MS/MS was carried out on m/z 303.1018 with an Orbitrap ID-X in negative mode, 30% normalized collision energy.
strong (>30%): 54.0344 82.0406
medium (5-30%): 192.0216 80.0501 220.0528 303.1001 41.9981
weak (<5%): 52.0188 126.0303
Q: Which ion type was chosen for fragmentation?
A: [M-H]-
Q: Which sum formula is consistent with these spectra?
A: C15H17ClN4O
Q: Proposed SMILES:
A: Cn1nncc1C(=O)NC(c1ccc(Cl)cc1)C1CCC1
